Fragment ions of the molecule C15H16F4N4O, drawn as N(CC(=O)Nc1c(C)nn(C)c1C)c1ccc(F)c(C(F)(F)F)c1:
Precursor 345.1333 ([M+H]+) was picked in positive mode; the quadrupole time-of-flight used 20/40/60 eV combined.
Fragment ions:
{"mzs": [95.0607,107.0605,109.0764,121.0763,123.0494,124.0874,126.1030,138.1030,145.0263,152.0822,163.0169,164.0247,192.0437,345.1343],
 "intensities": [0.064,0.030,0.121,0.053,0.035,0.092,0.156,0.225,0.051,0.073,0.021,0.024,0.502,1.000],
 "label": ["C5H7N2+","C6H7N2+","C6H9N2+","","","C6H10N3+","C6H12N3+","C7H12N3+","C7H4F3+","C7H10N3O+","C7H3F4+","","C8H6F4N+","C15H17F4N4O+"]}
CCS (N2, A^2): 176.9
